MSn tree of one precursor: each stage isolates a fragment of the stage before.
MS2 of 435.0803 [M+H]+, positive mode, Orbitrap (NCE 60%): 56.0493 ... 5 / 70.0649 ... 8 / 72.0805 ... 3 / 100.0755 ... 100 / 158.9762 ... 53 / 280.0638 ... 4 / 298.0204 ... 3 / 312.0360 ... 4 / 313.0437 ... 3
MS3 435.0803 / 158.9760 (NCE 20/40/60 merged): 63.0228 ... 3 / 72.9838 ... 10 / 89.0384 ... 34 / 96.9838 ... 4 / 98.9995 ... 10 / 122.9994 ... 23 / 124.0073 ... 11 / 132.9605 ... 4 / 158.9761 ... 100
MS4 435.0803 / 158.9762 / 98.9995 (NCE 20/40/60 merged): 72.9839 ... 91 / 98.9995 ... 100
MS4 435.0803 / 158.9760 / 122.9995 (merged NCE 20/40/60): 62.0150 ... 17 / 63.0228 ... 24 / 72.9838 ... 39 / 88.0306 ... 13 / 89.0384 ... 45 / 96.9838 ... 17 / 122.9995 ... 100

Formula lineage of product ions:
C20H21Cl2N4OS+, minus C13H16N4OS gives C7H5Cl2+, minus C2HCl gives C5H4Cl+
C20H21Cl2N4OS+, minus C13H16N4OS gives C7H5Cl2+, minus ClH gives C7H4Cl+
Q: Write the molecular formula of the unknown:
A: C20H20Cl2N4OS
Q: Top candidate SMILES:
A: Clc1cccc(Cl)c1CSc1nnc(CN2CCOCC2)n1-c1ccccc1
